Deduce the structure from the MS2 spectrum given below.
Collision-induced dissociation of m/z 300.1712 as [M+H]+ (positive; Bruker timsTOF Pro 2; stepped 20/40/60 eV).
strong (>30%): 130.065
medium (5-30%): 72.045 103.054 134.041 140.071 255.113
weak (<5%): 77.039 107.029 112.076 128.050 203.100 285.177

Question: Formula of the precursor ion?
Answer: C17H22N3O2+
Question: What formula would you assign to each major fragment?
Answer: 255.113 C15H15N2O2+, 140.071 C7H10NO2+, 130.065 C9H8N+, 77.039 C6H5+, 72.045 C3H6NO+
Question: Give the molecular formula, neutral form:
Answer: C17H21N3O2
Question: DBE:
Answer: 9
Question: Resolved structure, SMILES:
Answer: CN(C)C(=O)C1CC1C(=O)N(C)Cc1cccc2[nH]ccc12
